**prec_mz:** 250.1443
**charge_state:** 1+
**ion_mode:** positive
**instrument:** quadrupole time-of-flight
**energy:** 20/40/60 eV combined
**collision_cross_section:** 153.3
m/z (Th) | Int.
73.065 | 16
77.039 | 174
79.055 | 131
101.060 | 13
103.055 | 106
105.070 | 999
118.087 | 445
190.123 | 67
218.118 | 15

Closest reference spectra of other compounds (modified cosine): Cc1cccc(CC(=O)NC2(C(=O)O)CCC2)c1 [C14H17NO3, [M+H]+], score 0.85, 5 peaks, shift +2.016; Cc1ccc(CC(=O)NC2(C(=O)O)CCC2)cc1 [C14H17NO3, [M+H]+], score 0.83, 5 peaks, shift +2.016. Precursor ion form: [M+H]+. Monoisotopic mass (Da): 249.1365. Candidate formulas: C14H19NO3 (+2.1 ppm), C9H20ClN5O (+5.6 ppm), C8H20N5O2P (+6.3 ppm), C12H16FN5 (-7.8 ppm); 8 CHNOPSFCl formulas within 10 ppm. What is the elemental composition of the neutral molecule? C14H19NO3. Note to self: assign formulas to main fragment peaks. 190.123 C12H16NO+, 118.087 C5H12NO2+, 105.070 C8H9+, 103.055 C8H7+, 79.055 C6H7+, 77.039 C6H5+. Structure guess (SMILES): COC(=O)C(C)(C)NC(=O)Cc1ccccc1C.
